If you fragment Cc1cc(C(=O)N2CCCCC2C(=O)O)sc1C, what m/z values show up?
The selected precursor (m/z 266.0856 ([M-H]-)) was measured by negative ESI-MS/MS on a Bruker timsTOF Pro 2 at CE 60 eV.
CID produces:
strong (>30%): 111.027 [C6H7S-]
medium (5-30%): 70.996 96.003 [C5H4S-] 123.027 [C7H7S-] 168.047 [C8H10NOS-]
weak (<5%): 82.997 110.062 [C6H8NO-]
CCS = 229.8
